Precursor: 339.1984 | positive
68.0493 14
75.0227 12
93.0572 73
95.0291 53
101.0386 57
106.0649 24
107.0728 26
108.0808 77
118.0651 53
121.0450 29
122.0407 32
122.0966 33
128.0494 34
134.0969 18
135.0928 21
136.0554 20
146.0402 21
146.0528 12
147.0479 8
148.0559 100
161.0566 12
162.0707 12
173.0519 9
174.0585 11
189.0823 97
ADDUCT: [M+H]+
FORMULA: C20H23FN4
GROUPS: secondary amine; benzene ring; pyridine; pyrazole; aryl fluoride
SMILES: CCc1cnccc1C(C)NCc1cn(-c2cccc(F)c2)nc1C
INSTRUMENT: Bruker timsTOF Pro 2
COLLISION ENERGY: 60 eV
CCS: 176.2
